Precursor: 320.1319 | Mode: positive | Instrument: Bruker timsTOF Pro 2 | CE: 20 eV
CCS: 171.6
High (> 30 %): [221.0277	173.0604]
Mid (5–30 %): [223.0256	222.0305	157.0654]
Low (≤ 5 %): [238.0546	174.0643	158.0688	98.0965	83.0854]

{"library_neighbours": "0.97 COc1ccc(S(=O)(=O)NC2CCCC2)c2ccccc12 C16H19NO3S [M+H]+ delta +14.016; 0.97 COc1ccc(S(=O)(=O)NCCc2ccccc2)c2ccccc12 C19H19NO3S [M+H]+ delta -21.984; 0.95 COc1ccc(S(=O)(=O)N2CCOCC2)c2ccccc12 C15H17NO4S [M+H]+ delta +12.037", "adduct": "[M+H]+", "formula": "C17H21NO3S", "fragments": "238.0546 C11H12NO3S+, 221.0277 C11H9O3S+, 157.0654 C11H9O+", "smiles": "COc1ccc(S(=O)(=O)NC2CCCCC2)c2ccccc12", "name": "N-cyclohexyl-4-methoxynaphthalene-1-sulfonamide"}
